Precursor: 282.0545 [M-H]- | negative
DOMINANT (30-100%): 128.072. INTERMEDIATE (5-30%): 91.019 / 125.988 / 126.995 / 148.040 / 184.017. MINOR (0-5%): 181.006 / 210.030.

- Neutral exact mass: 283.0611
- Suggest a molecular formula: C13H14ClNO4
- Which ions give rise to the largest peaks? 184.017 C8H7ClNO2-, 148.040 C8H6NO2-, 128.072 C6H10NO2-, 126.995 C6H4ClO-, 125.988 C6H3ClO-, 91.019 C6H3O-
- Structure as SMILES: CN(C(=O)c1ccc(O)c(Cl)c1)C1CC(C(=O)O)C1
- Instrument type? Bruker timsTOF Pro 2
- Which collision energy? 40 eV
- CCS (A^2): 166.2
